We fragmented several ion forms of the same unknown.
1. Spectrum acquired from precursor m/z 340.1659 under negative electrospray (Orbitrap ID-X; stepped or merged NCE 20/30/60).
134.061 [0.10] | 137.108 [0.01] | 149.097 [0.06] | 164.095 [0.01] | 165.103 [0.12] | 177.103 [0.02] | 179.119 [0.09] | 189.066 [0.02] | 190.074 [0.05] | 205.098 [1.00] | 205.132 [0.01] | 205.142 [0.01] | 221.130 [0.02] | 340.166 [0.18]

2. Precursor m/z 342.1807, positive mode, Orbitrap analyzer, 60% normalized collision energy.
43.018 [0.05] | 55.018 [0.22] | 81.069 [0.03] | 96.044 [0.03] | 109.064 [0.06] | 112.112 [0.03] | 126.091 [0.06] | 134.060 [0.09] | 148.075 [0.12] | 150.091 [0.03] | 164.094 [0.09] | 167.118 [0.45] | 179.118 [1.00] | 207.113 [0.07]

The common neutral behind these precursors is 341.1732 from 340.1659 as [M-H]-; 341.1734 from 342.1807 as [M+H]+.
formula: C19H23N3O3
fragments: from the [M-H]- precursor, 205.098 C11H13N2O2-, 190.074 C10H10N2O2-, 179.119 C10H15N2O-, 165.103 C9H13N2O-, 134.061 C8H8NO-
smiles: CC(=O)c1cccc(NC(=O)Cn2c(C)nc(C(C)(C)C)cc2=O)c1
